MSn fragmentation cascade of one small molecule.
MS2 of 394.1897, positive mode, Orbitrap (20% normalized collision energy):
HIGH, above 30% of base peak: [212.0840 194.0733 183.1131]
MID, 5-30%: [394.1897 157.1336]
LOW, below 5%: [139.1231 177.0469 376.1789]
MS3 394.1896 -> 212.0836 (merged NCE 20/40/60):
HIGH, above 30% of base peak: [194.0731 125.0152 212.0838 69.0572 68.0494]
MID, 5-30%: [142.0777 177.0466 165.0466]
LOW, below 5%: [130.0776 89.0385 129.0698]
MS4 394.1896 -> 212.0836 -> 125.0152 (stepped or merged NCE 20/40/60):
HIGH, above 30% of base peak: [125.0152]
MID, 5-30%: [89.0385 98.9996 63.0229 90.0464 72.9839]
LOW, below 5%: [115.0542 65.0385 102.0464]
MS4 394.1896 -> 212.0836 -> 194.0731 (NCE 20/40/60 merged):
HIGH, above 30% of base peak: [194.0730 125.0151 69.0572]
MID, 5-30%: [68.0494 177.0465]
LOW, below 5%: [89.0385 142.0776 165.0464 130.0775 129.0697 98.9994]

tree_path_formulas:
C20H29ClN3O3+ -(C9H14N2O2)-> C11H15ClNO+ -(C4H9NO)-> C7H6Cl+
C20H29ClN3O3+ -(C9H14N2O2)-> C11H15ClNO+ -(H2O)-> C11H13ClN+
What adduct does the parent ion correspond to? [M+H]+
Which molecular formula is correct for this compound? C20H28ClN3O3
Assigned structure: CC(=O)N1CCC(CNC(=O)N2CCC(O)(Cc3cccc(Cl)c3)C2)CC1
